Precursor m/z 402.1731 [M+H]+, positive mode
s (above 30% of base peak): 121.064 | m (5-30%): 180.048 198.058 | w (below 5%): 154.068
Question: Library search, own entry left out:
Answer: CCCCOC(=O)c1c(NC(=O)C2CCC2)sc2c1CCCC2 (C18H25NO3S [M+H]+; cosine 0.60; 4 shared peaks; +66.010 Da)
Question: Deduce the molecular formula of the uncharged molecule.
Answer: C22H27NO4S
Question: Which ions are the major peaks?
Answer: 198.058 C9H12NO2S+, 180.048 C9H10NOS+, 154.068 C8H12NS+, 121.064 C8H9O+
Question: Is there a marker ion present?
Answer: 121.064 = methoxybenzyl
Question: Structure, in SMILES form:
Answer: CCCOC(=O)c1c(NC(=O)CCc2ccc(OC)cc2)sc2c1CCCC2
Question: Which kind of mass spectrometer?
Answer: Orbitrap ID-X
Question: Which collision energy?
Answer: NCE 60
